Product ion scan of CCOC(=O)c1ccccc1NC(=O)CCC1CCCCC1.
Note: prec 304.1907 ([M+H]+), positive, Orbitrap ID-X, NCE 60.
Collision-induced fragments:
mz 55.0540 intensity 8; mz 67.0539 intensity 13; mz 69.0696 intensity 16
mz 79.0539 intensity 30; mz 83.0852 intensity 3; mz 91.0539 intensity 3
mz 92.0491 intensity 9; mz 93.0695 intensity 31; mz 95.0852 intensity 9
mz 120.0440 intensity 100; mz 121.1009 intensity 20
